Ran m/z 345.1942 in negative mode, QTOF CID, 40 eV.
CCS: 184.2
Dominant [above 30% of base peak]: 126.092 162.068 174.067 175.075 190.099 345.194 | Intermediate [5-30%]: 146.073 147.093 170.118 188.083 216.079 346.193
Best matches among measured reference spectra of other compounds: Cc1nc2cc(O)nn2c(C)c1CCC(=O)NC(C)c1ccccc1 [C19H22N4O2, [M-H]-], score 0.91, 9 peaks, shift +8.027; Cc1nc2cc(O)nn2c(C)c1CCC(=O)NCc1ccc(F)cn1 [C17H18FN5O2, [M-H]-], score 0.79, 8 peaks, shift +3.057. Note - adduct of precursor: [M-H]-. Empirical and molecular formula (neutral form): C18H26N4O3. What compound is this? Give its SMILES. Cc1nc2cc(O)nn2c(C)c1CCC(=O)NC1CC(C)OC(C)C1. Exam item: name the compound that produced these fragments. N-(2,6-dimethyloxan-4-yl)-3-{2-hydroxy-5,7-dimethylpyrazolo[1,5-a]pyrimidin-6-yl}propanamide.
